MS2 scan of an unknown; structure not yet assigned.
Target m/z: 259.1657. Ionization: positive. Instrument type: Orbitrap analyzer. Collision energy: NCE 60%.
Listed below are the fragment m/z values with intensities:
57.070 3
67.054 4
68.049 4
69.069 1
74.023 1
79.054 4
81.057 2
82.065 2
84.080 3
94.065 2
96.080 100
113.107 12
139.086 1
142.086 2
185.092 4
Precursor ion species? [M+H]+
Formula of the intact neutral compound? C12H22N2O4
Best-matching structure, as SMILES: CC(C)(C)OC(=O)N1CCC(C(N)C(=O)O)CC1
